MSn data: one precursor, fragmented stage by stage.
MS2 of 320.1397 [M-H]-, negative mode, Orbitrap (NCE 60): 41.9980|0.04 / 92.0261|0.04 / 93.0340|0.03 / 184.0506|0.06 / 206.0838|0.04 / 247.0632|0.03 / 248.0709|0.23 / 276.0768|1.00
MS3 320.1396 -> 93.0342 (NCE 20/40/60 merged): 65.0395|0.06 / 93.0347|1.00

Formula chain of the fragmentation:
C19H18N3O2- -(C13H13N3O)-> C6H5O-
Q: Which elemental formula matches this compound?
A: C19H19N3O2
Q: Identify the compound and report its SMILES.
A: CC(C)Oc1ccc(C(=O)Nc2cccc(-c3ccn[nH]3)c2)cc1
